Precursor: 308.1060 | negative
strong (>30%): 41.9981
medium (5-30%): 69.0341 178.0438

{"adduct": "[M-H]-", "formula": "C16H20ClNO3", "smiles": "O=C(NCC1(O)CCOCC1)C1(c2ccc(Cl)cc2)CC1", "instrument": "Orbitrap ID-X", "collision_energy": "NCE 60%"}
